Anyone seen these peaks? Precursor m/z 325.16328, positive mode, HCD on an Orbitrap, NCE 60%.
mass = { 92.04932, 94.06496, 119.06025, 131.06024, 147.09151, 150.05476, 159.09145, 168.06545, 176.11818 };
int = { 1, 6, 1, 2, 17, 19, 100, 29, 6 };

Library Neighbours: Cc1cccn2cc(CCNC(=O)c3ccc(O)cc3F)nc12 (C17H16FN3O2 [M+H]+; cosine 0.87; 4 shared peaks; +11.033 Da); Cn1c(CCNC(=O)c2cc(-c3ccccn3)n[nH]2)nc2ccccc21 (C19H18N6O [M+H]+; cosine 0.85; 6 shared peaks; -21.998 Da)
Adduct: [M+Na]+
Neutral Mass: 302.1743
Formula: C16H22N4O2
Rdbe: 8
